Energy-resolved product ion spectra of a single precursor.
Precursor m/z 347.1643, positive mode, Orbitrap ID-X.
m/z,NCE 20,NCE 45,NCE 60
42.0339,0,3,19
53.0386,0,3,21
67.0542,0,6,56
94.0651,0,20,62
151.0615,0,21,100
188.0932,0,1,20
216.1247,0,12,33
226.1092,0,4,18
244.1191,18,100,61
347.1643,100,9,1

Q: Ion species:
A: [M+H]+
Q: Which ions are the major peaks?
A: 244.1191 C12H14N5O+; 226.1092 C12H12N5+; 216.1247 C11H14N5+; 188.0932 C9H10N5+; 94.0651 C6H8N+; 67.0542 C5H7+; 53.0386 C4H5+; 42.0339 C2H4N+
Q: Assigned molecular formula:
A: C16H22N6OS
Q: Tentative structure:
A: n1(C)ncc2c(N3CCCC(C(=O)N4CCSCC4)C3)ncnc21
